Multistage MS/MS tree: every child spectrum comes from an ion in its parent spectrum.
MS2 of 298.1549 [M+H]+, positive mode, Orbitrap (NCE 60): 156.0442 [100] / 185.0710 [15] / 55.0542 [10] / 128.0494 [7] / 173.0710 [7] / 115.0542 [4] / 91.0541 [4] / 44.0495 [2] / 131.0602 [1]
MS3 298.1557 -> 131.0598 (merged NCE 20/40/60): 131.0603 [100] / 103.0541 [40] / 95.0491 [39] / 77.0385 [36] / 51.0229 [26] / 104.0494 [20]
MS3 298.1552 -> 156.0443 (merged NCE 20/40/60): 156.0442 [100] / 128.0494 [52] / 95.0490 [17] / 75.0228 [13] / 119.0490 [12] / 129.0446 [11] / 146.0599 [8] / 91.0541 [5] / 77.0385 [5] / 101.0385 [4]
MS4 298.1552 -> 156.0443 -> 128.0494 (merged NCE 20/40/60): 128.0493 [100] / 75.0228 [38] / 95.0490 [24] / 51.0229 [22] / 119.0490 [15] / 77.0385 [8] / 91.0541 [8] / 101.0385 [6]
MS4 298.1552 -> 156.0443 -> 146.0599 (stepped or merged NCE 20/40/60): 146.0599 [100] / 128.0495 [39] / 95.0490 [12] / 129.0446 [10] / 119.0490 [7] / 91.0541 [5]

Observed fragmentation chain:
C17H20N3O2+ -(C7H14N2O)-> C10H6NO+ -(CO)-> C9H6N+
Q: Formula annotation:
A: C17H19N3O2
Q: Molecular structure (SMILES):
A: CN(CC1CC1)C(=O)Cn1ccc(-c2ccccc2)nc1=O
